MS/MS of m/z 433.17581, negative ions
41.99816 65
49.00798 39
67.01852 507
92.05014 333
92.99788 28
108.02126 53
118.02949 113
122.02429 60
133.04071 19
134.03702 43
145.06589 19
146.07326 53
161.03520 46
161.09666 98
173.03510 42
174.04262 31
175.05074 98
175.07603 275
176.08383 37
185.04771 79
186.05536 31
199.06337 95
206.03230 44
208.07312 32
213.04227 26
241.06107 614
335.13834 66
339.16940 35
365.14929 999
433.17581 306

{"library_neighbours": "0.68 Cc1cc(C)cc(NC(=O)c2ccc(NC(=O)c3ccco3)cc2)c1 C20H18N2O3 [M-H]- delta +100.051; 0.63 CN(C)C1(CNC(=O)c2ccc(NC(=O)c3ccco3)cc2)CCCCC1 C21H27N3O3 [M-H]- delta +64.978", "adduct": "[M-H]-", "formula": "C25H26N2O5", "fragments": "365.14929 C21H21N2O4-; 241.06107 C13H9N2O3-; 67.01852 C4H3O-", "diagnostic_ions": "41.99816 = cyanate", "smiles": "COc1ccc(C2(CNC(=O)c3ccc(NC(=O)c4ccco4)cc3)CCOCC2)cc1", "name": "JW 55", "instrument": "Orbitrap ID-X", "collision_energy": "NCE 45"}
